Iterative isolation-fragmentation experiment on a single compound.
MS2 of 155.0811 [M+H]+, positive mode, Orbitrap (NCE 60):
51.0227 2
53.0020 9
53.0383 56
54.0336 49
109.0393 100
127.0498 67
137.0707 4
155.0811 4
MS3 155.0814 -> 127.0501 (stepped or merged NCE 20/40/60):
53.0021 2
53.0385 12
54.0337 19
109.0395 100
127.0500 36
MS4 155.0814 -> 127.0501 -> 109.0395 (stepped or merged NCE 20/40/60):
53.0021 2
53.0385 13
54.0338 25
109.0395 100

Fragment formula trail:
C7H11N2O2+ -(C2H4)-> C5H7N2O2+ -(H2O)-> C5H5N2O+
1. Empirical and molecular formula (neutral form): C7H10N2O2
2. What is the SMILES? CCn1nc(C(=O)O)cc1C
